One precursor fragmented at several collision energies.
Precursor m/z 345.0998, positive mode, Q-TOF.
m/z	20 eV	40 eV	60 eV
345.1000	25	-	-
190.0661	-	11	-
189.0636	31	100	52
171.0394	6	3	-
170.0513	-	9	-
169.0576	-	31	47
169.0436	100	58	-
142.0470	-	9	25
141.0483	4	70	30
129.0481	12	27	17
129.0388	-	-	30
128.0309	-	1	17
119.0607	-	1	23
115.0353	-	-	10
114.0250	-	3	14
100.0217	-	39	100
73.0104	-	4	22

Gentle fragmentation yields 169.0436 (C7H9N2OS+) as the main ion, while stronger fragmentation makes 100.0217 (C4H6NS+) the main ion.
- Precursor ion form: [M+H]+
- Annotated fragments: 189.0636 C8H8F3N2+; 169.0576 C8H7F2N2+; 169.0436 C7H9N2OS+; 141.0483 C6H9N2S+; 129.0481 C5H9N2S+; 119.0607 C7H7N2+; 114.0250 C4H6N2S+; 100.0217 C4H6NS+
- Molecular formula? C14H15F3N4OS
- Tentative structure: Cc1csc(N(C)C(=O)Cn2nc(C(F)(F)F)c3c2CCC3)n1
- What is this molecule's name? N-methyl-N-(4-methyl-1,3-thiazol-2-yl)-2-[3-(trifluoromethyl)-1H,4H,5H,6H-cyclopenta[c]pyrazol-1-yl]acetamide
